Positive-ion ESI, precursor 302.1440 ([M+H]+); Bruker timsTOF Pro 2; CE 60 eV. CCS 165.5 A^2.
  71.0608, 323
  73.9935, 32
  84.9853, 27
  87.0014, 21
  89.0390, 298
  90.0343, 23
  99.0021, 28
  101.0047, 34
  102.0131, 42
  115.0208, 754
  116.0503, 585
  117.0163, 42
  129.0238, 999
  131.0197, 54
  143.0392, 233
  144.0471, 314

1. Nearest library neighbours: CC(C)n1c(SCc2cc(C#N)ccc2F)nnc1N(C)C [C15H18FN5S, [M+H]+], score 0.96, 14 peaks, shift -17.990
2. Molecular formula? C15H19N5S
3. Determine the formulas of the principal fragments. 144.0471 C4H8N4S+, 143.0392 C4H7N4S+, 116.0503 C8H6N+, 89.0390 C7H5+
4. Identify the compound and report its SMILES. CC(C)n1c(SCc2ccccc2C#N)nnc1N(C)C
